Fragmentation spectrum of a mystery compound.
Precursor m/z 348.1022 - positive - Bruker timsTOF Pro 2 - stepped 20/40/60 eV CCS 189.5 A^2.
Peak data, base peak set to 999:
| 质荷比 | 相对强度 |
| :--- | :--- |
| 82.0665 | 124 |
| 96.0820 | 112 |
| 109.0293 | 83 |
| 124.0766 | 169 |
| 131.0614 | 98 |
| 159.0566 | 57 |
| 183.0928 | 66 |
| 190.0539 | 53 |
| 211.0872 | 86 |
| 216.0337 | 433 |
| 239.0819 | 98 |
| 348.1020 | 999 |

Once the [M+H]+ adduct is accounted for, M = 348.1022 - 1.0073 = 347.0949 Da.
87 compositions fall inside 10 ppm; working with C16H17N3O4S (+2.7 ppm; RDBE 10).
Consistent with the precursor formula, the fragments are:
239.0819 C14H11N2O2+, loss of C2H7NO2S
216.0337 C8H10NO4S+, loss of C8H8N2
211.0872 C13H11N2O+, loss of C3H7NO3S
183.0928 C12H11N2+, loss of C4H7NO4S
131.0614 C8H7N2+, loss of C8H11NO4S
109.0293 C6H5O2+, loss of C10H13N3O2S
82.0665 C5H8N+, loss of C11H10N2O4S
Candidate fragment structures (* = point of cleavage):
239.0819 *c1cc(C(=O)Nc2ccc3[nH]ccc3c2)c(C)o1
216.0337 *C(=O)c1cc(S(=O)(=O)N(C)C)oc1C
131.0614 *Nc1ccc2[nH]ccc2c1
109.0293 *C(=O)c1cc(*)oc1C
Record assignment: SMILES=Cc1oc(S(=O)(=O)N(C)C)cc1C(=O)Nc1ccc2[nH]ccc2c1; formula=C16H17N3O4S
